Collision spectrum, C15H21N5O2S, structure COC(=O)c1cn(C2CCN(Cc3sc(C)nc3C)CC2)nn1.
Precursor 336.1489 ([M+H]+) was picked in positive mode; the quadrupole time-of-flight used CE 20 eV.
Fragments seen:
mass;relative abundance;Ion
126.038;100;C6H8NS+
211.119;21;C9H15N4O2+
84.081;7;C5H10N+
128.033;6;
336.148;4;C15H22N5O2S+
